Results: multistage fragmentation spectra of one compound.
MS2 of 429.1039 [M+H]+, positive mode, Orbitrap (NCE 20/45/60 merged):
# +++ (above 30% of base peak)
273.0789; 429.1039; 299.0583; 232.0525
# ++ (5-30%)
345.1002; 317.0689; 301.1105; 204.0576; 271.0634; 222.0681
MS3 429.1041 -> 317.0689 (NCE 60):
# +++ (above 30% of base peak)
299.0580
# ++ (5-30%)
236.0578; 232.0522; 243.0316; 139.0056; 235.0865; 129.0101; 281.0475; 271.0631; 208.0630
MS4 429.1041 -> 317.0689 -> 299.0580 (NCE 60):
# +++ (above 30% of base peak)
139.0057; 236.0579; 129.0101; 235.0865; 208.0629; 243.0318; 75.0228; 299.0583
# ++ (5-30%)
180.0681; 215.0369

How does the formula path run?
C22H22ClN2O3S+ -(C6H8S)-> C16H14ClN2O3+ -(H2O)-> C16H12ClN2O2+
FORMULA: C22H21ClN2O3S
SMILES: CCOC(=O)C1=C(N)N(c2ccc(Cl)cc2)C2=C(C(=O)CCC2)C1c1cccs1
NAME: ethyl 2-amino-1-(4-chlorophenyl)-5-oxo-4-(2-thienyl)-1,4,5,6,7,8-hexahydro-3-quinolinecarboxylate
